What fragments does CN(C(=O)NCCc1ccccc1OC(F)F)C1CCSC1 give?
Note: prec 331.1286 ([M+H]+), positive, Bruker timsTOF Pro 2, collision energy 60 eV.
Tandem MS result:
m/z 87.027 (100)
m/z 85.011 (8)
m/z 103.055 (6)
m/z 89.022 (5)
m/z 77.039 (4)
m/z 128.050 (4)
m/z 118.068 (3)
m/z 131.050 (2)
